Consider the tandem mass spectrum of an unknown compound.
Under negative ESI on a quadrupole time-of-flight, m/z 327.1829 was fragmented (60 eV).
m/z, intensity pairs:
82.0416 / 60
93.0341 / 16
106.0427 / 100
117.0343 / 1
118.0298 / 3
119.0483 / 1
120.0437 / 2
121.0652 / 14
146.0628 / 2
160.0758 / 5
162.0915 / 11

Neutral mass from [M-H]-: 327.1829 + 1.0073 = 328.1902 Da.
Accurate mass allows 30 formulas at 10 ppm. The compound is C18H24N4O2 (+0.8 ppm, 9 rings plus double bonds).
Which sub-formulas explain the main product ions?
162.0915 C10H12NO-, loss of C8H11N3O
160.0758 C10H10NO-, loss of C8H13N3O
121.0652 C8H9O-, loss of C10H14N4O
93.0341 C6H5O-, loss of C12H18N4O
82.0416 C3H4N3-, loss of C15H19NO2
Fragments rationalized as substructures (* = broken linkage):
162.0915 *N1Cc2ccccc2OCC1C
160.0758 *N1Cc2ccccc2OCC1C
121.0652 *COc1ccccc1C*
93.0341 *Oc1ccccc1*
Everything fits CC1COc2ccccc2CN1C(=O)Nc1ccnn1C(C)(C)C, a C18H24N4O2 molecule.
